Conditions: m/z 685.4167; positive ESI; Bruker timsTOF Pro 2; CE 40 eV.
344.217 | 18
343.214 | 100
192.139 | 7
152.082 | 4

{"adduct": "[2M+H]+", "formula": "C19H26N4O2", "fragments": "343.214 C19H27N4O2+, 192.139 C12H18NO+, 152.082 C7H10N3O+", "groups": "phenol, urea, benzene ring, piperidine, pyrazole", "smiles": "CC(C)n1cc(NC(=O)N2CCCCC2Cc2ccc(O)cc2)cn1"}
